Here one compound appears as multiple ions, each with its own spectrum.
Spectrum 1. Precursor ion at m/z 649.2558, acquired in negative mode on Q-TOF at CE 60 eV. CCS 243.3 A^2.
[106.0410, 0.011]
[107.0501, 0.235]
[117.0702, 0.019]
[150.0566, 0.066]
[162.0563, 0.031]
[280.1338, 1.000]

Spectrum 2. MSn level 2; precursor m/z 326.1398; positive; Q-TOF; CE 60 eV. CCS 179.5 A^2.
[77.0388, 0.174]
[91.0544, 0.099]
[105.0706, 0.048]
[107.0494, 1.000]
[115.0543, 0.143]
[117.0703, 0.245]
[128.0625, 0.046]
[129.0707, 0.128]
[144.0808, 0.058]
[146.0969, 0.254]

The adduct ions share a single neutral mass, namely 325.1315 from 649.2558 as [2M-H]-, 325.1325 from 326.1398 as [M+H]+.
Question: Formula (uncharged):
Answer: C19H19NO4
Question: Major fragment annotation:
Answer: from the [2M-H]- precursor, 280.1338 C18H18NO2-, 162.0563 C9H8NO2-, 150.0566 C8H8NO2-, 107.0501 C7H7O-
Question: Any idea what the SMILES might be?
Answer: O=C(Cc1ccc(O)cc1)N1CCC(C(=O)O)(c2ccccc2)C1
